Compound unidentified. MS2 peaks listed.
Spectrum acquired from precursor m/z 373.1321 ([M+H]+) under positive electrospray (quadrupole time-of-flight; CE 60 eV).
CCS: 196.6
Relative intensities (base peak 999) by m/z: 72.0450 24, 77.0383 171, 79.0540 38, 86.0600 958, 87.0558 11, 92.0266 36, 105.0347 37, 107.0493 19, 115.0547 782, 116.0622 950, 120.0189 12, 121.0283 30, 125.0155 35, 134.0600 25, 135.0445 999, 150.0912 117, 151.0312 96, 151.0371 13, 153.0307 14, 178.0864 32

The [M+H]+ assignment implies a neutral mass of 373.1321 - 1.0073 = 372.1248 Da.
Of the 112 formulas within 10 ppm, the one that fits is C20H21ClN2O3 (+2.0 ppm, RDBE 11).
Product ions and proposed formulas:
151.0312 C9H8Cl+, loss of C11H14N2O3
150.0912 C9H12NO+, loss of C11H10ClNO2
135.0445 C8H7O2+, loss of C12H15ClN2O
116.0622 C9H8+, loss of C11H14ClN2O3
115.0547 C9H7+, loss of C11H15ClN2O3
105.0347 C7H5O+, loss of C13H17ClN2O2; benzoyl
86.0600 C4H8NO+, loss of C16H14ClNO2
79.0540 C6H7+, loss of C14H15ClN2O3
77.0383 C6H5+, loss of C14H17ClN2O3; phenyl
Proposed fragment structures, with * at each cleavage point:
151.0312 *C1CC1c1ccc(Cl)cc1
116.0622 *c1ccc(C2CC2*)cc1
115.0547 *c1ccc(C2CC2*)cc1
86.0600 *CC(=O)N(C)C
We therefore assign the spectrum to CN(C)C(=O)COc1ccccc1C(=O)NC1CC1c1ccc(Cl)cc1, a compound of formula C20H21ClN2O3.
